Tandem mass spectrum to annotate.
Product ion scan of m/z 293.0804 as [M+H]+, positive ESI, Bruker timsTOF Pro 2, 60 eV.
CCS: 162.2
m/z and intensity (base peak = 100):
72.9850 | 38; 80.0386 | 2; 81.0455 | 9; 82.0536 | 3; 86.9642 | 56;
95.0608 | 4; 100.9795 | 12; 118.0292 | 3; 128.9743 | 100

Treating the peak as [M+H]+ leaves a neutral of 293.0804 - 1.0073 = 292.0731 Da.
Elemental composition C13H13ClN4O2 (+1.4 ppm, RDBE 9), picked from 58 formulas within 10 ppm.
Formulas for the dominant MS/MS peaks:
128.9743 C5H2ClO2+, loss of C8H12N4
100.9795 C4H2ClO+, loss of C9H12N4O
95.0608 C5H7N2+, loss of C8H7ClN2O2
81.0455 C4H5N2+, loss of C9H9ClN2O2
72.9850 C3H2Cl+, loss of C10H12N4O2
Q: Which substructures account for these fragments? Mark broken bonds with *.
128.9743 *C(=O)c1ccoc1Cl
100.9795 *c1ccoc1Cl
81.0455 *c1cnccn1
The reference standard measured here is 2-[4-(2-chlorofuran-3-carbonyl)piperazin-1-yl]pyrazine, C13H13ClN4O2, O=C(c1ccoc1Cl)N1CCN(c2cnccn2)CC1.
